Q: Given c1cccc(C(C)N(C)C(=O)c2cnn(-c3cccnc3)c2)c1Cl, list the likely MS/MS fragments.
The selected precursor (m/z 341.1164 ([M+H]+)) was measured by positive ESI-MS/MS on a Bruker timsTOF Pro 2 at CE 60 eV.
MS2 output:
<productMz>78.035 79.043 103.055 117.046 119.061 121.040 144.056 145.040 145.064 146.072 172.051 201.077</productMz>
<abundance>16 45 12 12 19 19 32 100 27 23 36 15</abundance>
<label>"C5H4N+" "C5H5N+" "C8H7+" "" "" "" "C8H6N3+" "" "C10H9O+" "C8H8N3+" "C9H6N3O+" "C10H9N4O+"</label>
